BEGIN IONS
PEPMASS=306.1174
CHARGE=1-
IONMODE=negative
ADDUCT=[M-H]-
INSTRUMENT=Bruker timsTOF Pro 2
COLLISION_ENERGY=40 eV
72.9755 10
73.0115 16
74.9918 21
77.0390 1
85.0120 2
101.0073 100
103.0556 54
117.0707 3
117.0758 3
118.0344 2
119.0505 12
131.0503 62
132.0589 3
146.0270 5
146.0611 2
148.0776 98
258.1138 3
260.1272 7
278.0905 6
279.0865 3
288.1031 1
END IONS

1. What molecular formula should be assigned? C16H21NO3S
2. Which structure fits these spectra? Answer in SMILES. O=C(NCC1CCOC1c1ccccc1)C1(O)CCSC1
